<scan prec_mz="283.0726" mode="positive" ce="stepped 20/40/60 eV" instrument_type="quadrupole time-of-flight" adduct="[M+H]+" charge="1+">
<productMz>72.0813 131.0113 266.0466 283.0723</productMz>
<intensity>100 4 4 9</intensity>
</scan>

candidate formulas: C10H13F3N2O2S (+1.2 ppm), C7H14F4N2O3S (-2.8 ppm), C9H12F2N2O6 (-3.6 ppm), C10H10F4N2O3 (+9.1 ppm); 46 CHNOPSFCl formulas within 10 ppm
formula: C10H13F3N2O2S
precursor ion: C10H14F3N2O2S+
fragments: 266.0466 C10H11F3NO2S+; 131.0113 C6H2F3+; 72.0813 C4H10N+
rdbe: 4
smiles: CC(C)(CN)NS(=O)(=O)c1cc(F)c(F)c(F)c1
name: N-(1-amino-2-methylpropan-2-yl)-3,4,5-trifluorobenzene-1-sulfonamide
